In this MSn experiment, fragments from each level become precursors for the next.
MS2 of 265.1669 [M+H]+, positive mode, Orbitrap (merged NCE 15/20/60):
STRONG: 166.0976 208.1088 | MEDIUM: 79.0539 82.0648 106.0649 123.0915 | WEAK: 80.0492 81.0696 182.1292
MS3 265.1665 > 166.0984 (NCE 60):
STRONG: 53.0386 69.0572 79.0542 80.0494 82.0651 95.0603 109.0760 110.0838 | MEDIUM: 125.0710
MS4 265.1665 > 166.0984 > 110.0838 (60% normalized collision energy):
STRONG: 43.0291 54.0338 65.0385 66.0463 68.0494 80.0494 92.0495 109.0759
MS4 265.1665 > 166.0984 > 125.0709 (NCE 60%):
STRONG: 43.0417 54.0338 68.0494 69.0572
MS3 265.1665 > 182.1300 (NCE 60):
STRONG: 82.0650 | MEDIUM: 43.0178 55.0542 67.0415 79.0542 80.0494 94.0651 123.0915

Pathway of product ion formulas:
C13H21N4O2+ -(C5H9NO)-> C8H12N3O+ -(C2H2NO)-> C6H10N2+
C13H21N4O2+ -(C5H9NO)-> C8H12N3O+ -(C2H3N)-> C6H9N2O+
1. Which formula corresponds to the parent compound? C13H20N4O2
2. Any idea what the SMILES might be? Cc1nc(CC2CCN(C(=O)NC3CC3)CC2)no1
